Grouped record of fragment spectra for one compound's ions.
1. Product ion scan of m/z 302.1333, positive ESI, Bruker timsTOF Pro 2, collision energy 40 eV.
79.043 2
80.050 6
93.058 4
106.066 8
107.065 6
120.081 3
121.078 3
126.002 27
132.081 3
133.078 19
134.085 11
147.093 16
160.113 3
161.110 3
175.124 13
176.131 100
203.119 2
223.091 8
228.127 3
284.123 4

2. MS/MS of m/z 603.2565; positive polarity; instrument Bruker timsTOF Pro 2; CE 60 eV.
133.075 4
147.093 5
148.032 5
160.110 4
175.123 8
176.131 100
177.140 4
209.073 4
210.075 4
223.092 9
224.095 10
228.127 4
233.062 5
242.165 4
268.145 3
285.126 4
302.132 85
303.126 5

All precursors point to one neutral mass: 301.1260 from 302.1333 as [M+H]+; 301.1246 from 603.2565 as [2M+H]+.
{"formula": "C16H19N3OS", "fragments": "from the [2M+H]+ precursor, 302.132 C16H20N3OS+, 177.140 C11H17N2+, 176.131 C11H16N2+, 175.123 C11H15N2+, 147.093 C9H11N2+", "smiles": "N1(C(=O)c2csc(C)n2)CCCCCC1c1ccncc1"}
